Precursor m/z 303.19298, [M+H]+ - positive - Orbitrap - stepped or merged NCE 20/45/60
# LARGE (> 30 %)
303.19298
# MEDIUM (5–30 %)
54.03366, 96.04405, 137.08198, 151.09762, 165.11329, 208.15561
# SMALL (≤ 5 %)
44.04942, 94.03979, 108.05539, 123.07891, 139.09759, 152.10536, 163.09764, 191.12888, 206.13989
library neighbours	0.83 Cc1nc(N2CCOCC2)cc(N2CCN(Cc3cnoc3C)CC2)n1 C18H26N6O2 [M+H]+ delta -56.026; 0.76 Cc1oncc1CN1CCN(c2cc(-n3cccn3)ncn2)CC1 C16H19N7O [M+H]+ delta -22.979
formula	C15H22N6O
fragments	208.15561 C10H18N5+; 191.12888 C10H15N4+; 165.11329 C8H13N4+; 151.09762 C7H11N4+; 139.09759 C6H11N4+; 137.08198 C6H9N4+; 96.04405 C5H6NO+; 54.03366 C3H4N+
smiles	CCNc1nccc(N2CCN(Cc3cnoc3C)CC2)n1
